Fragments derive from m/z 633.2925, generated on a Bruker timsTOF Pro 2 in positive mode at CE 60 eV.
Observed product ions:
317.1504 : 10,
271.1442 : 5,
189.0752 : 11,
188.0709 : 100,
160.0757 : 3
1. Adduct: [2M+H]+
2. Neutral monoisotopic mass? 316.1423
3. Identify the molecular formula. C17H20N2O4
4. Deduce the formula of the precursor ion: C34H41N4O8+
5. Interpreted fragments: 317.1504 C17H21N2O4+, 271.1442 C16H19N2O2+, 188.0709 C11H10NO2+
6. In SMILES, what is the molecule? CC1(C(=O)O)CCN(C(=O)c2cccc(N3CCCC3=O)c2)C1
